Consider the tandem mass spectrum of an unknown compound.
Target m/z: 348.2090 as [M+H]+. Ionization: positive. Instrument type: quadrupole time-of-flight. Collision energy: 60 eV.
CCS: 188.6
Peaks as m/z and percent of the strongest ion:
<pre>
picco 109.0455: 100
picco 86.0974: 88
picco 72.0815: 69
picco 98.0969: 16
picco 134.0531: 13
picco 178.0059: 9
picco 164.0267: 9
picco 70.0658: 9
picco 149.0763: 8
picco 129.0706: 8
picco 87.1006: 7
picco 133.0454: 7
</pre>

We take [M+H]+, so the intact neutral weighs 348.2090 - 1.0073 = 347.2017 Da.
Tolerance 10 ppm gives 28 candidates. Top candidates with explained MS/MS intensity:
C12H26FN9S +0.4 ppm, 65%
C19H26FN3O2 +2.4 ppm, 72%
C24H26FN -9.2 ppm, 67%
The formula C19H26FN3O2 best accounts for the observed fragments, at +2.4 ppm and RDBE 8.
The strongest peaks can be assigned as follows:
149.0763 C10H10F+, loss of C9H17N3O2
134.0531 C9H7F+, loss of C10H20N3O2
133.0454 C9H6F+, loss of C10H21N3O2
109.0455 C7H6F+, loss of C12H21N3O2; fluorobenzyl
98.0969 C6H12N+, loss of C13H15FN2O2
86.0974 C5H12N+, loss of C14H15FN2O2
72.0815 C4H10N+, loss of C15H17FN2O2
70.0658 C4H8N+, loss of C15H19FN2O2
So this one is 3-oxo-4-propyl-N-[(1r,3r)-3-(2-fluorophenyl)cyclobutyl]-1,4-diazepane-1-carboxamide, C19H26FN3O2, with SMILES CCCN1CCCN(C(=O)NC2CC(c3ccccc3F)C2)CC1=O.
